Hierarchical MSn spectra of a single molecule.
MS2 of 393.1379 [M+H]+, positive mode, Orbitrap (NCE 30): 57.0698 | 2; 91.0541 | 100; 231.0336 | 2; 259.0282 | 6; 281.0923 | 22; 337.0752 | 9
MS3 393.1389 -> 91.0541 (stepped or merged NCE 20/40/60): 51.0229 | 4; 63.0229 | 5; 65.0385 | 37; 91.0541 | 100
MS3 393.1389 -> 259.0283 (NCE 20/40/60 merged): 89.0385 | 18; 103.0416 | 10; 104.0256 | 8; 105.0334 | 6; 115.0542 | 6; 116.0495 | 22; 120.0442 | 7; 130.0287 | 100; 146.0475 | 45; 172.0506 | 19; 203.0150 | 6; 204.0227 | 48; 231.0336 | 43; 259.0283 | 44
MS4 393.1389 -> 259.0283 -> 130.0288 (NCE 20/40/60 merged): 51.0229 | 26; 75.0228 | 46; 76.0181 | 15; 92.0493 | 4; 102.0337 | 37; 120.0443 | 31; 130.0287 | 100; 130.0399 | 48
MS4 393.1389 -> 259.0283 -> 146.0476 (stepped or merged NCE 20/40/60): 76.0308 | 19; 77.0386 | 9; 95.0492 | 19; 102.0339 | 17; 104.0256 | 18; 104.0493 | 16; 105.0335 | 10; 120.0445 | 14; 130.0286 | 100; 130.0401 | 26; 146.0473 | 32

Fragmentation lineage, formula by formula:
C21H21N4O2S+ -(C14H14N4O2S)-> C7H7+
C21H21N4O2S+ -(C10H14)-> C11H7N4O2S+ -(C3H3N3OS)-> C8H4NO+
C21H21N4O2S+ -(C10H14)-> C11H7N4O2S+ -(C3HN2OS)-> C8H6N2O+
FORMULA	C21H20N4O2S
SMILES	c12ccccc1c(=O)n(Cc1ccccc1)nc2-c1nnc(SC(C)CC)o1
